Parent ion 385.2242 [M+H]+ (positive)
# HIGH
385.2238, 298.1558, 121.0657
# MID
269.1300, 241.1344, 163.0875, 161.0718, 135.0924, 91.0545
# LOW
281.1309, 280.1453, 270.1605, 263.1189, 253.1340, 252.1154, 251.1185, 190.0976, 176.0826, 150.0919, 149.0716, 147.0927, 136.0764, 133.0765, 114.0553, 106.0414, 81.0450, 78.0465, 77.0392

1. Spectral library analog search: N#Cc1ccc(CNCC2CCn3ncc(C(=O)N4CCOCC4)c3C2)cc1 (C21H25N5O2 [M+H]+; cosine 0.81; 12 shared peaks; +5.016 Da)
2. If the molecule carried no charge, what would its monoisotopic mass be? 384.2161
3. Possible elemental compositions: C21H28N4O3 (+2.0 ppm), C17H36O7S (-3.3 ppm), C18H38ClO4P (-7.0 ppm), C14H33N4O6P (+8.2 ppm), C11H32N10OS2 (-8.5 ppm); 59 CHNOPSFCl formulas within 10 ppm
4. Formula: C21H28N4O3
5. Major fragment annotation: 298.1558 C17H20N3O2+; 163.0875 C9H11N2O+; 161.0718 C9H9N2O+; 121.0657 C8H9O+; 91.0545 C7H7+
6. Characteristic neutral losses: C4H9NO (morpholine) to 298.1558
7. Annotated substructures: amide, methoxy, secondary amine, benzene ring, morpholine, pyrazole
8. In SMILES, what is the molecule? COc1cccc(CNCC2CCn3ncc(C(=O)N4CCOCC4)c3C2)c1
9. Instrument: Bruker timsTOF Pro 2
10. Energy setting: stepped 20/40/60 eV
11. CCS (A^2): 192.8
